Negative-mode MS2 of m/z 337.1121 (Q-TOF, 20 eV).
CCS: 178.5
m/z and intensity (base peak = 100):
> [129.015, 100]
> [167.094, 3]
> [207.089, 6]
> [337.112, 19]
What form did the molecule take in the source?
[M-H]-
What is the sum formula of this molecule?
C15H16F2N4O3
Inferred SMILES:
O=C(COc1cc(F)cc(F)c1)N1CCCCC1c1nc(=O)[nH][nH]1
